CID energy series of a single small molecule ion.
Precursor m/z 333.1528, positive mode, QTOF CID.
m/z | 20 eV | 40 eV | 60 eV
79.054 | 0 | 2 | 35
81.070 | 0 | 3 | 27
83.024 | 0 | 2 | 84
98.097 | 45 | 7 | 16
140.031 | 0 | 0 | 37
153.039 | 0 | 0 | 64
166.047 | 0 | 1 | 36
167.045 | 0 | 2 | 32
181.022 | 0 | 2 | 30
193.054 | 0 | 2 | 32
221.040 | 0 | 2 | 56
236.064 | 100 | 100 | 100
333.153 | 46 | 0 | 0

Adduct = [M+H]+
Fragments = 236.064 C11H8F2N3O+, 98.097 C6H12N+, 83.024 C3H3N2O+, 81.070 C6H9+, 79.054 C6H7+
Formula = C17H18F2N4O
Smiles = Cn1nc(-c2cc(F)cc(F)c2)cc1NC(=O)N1CCCC2CC21
